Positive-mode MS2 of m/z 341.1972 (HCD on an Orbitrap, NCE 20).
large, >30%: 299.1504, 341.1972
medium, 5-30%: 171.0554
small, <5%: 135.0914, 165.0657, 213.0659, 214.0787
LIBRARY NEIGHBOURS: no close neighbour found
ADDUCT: [M+H]+
FORMULA: C19H24N4O2
PRECURSOR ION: C19H25N4O2+
SMILES: n1c(OC(C)C)cccc1C(=O)N1CCN(c2cc(C)ccn2)CC1
